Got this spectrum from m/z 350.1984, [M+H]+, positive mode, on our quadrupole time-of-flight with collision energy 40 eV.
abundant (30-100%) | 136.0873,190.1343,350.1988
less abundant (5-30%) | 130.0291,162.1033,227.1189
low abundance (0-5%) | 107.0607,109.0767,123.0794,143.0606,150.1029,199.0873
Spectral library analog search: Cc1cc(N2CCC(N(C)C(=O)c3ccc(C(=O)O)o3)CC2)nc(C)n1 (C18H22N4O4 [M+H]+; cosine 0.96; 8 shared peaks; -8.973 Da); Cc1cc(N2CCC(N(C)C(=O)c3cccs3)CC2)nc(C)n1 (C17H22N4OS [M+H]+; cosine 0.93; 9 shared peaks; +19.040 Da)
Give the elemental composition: C20H23N5O
Label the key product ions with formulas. 227.1189 C14H15N2O+, 190.1343 C11H16N3+, 162.1033 C9H12N3+, 136.0873 C7H10N3+, 130.0291 C8H4NO+
Name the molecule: 4-cyano-N-[1-(2,6-dimethylpyrimidin-4-yl)piperidin-4-yl]-N-methylbenzamide
Can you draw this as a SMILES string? Cc1cc(N2CCC(N(C)C(=O)c3ccc(C#N)cc3)CC2)nc(C)n1
